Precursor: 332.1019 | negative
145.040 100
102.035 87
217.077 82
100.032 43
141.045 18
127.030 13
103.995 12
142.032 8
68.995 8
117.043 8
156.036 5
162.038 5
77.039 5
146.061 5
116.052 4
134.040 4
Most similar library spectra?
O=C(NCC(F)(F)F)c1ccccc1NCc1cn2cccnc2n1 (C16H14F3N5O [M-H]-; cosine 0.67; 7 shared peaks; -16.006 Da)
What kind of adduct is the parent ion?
[M-H]-
Candidate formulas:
C10H23NO9S (-0.5 ppm), C17H14F3N3O (+0.8 ppm), C20H13F2N3 (+4.3 ppm); 70 CHNOPSFCl formulas within 10 ppm
Elemental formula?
C17H14F3N3O
Key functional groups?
amide, aniline nitrogen, nitrile, benzene ring, trifluoromethyl
What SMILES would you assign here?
N#Cc1ccccc1CNc1ccccc1C(=O)NCC(F)(F)F
MS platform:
Bruker timsTOF Pro 2
Which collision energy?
60 eV
Collision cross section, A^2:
172.9
